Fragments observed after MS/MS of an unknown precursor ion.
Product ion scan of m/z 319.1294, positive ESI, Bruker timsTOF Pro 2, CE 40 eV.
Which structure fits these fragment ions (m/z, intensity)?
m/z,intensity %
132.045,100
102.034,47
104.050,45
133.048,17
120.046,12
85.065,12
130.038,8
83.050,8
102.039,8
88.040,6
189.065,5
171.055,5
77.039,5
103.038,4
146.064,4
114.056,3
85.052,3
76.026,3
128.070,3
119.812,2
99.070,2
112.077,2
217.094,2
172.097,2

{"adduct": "[M+H]+", "neutral_mass": "318.1216", "fragments": "132.045 C8H6NO+; 120.046 C7H6NO+; 104.050 C7H6N+; 102.034 C7H4N+; 85.065 C5H9O+", "formula": "C16H18N2O5", "smiles": "N#Cc1ccc(OCC(=O)N(CC(=O)O)C2CCOCC2)cc1"}
